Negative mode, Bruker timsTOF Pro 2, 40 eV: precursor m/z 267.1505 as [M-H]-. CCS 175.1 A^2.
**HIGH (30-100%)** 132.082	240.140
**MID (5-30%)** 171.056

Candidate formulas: C17H20N2O (+0.8 ppm), C16H25ClO (-6.0 ppm), C10H17FN8 (+6.5 ppm); 14 CHNOPSFCl formulas within 10 ppm
Give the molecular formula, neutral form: C17H20N2O
Product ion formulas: 240.140 C16H18NO-; 171.056 C10H7N2O-; 132.082 C9H10N-
Structure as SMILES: CC(C)(C#N)c1ccc(NC(=O)C2CC=CCC2)cc1
